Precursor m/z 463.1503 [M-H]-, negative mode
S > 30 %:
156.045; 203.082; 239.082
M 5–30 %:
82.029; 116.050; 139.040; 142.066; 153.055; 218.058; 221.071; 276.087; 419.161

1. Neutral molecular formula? C25H24N2O7
2. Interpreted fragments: 218.058 C12H10O4-, 203.082 C11H11N2O2-, 116.050 C8H6N-
3. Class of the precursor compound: Organic acids and derivatives / Carboxylic acids and derivatives
4. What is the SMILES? COc1cc(OC)c2c(C)c(CC(=O)NC(Cc3c[nH]c4ccccc34)C(=O)O)c(=O)oc2c1
5. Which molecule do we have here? EiM07-20344
6. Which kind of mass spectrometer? Orbitrap ID-X
7. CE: NCE 30
